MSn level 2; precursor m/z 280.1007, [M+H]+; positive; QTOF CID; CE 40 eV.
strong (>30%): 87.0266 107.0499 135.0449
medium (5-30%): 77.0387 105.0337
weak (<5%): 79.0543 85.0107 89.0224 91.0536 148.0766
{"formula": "C14H17NO3S", "smiles": "CN(Cc1ccc(C(=O)O)cc1)C(=O)C1CCSC1"}
